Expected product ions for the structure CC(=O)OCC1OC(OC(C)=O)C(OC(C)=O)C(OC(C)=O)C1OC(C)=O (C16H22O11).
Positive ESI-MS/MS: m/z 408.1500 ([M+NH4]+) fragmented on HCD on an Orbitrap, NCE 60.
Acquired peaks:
mz, norm. int.
43.018, 15
53.039, 6
81.034, 34
97.029, 20
109.029, 100
127.039, 40
169.050, 2
